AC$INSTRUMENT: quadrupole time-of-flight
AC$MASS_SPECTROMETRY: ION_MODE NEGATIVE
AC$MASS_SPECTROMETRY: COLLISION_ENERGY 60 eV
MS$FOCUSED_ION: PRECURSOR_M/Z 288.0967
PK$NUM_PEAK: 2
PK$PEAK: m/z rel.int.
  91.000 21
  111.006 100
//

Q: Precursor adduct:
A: [M-H]-
Q: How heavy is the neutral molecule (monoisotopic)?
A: 289.1038
Q: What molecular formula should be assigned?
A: C12H14F3N3O2
Q: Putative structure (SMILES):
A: CN(C)C(=O)NCCNC(=O)c1cc(F)c(F)cc1F
